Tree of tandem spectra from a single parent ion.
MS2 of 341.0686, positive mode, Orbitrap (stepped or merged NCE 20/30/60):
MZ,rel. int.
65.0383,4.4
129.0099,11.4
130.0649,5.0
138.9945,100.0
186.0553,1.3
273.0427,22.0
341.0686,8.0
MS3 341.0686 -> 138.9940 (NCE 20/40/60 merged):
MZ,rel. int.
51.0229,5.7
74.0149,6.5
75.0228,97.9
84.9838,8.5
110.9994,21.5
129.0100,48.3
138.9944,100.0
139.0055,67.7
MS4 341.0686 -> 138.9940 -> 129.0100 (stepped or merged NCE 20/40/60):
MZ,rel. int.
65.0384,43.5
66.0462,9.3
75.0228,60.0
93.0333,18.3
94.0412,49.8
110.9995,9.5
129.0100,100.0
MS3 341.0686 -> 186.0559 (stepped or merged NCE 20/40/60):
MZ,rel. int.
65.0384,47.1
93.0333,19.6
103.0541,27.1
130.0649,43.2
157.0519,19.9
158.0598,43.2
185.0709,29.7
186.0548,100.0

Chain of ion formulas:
C18H14ClN2O3+ -(C11H10N2O2)-> C7H4ClO+
C18H14ClN2O3+ -(C7H6ClNO)-> C11H8NO2+
Which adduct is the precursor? [M+H]+
Top-ranked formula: C18H13ClN2O3
What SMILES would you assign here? O=C(c1cccc(Cl)c1)N1N=C(c2ccco2)CC1c1ccco1
